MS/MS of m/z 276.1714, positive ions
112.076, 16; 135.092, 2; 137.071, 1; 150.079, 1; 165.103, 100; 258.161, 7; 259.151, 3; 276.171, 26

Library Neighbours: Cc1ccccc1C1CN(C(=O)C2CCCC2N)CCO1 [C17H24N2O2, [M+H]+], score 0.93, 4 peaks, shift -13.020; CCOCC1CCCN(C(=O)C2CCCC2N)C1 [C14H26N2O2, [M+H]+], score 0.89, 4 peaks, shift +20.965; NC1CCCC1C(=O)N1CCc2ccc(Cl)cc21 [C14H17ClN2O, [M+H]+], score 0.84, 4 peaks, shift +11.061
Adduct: [M+H]+
Candidate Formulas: C12H22FN3O3 (-1.4 ppm), C15H21N3O2 (+2.7 ppm), C13H26NO3P (-3.3 ppm), C10H22ClN7 (+5.8 ppm), C12H25N3O2S (-9.5 ppm); 9 CHNOPSFCl formulas within 10 ppm
Formula: C15H21N3O2
Neutral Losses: H2O (water) to 258.161
Smiles: O1CCN(C)c2cc(NC(=O)C3CCC(N)C3)ccc21
Name: 3-amino-N-(4-methyl-3,4-dihydro-2H-1,4-benzoxazin-6-yl)cyclopentane-1-carboxamide
Instrument: Bruker timsTOF Pro 2
Collision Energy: 20 eV
Ccs: 171.5
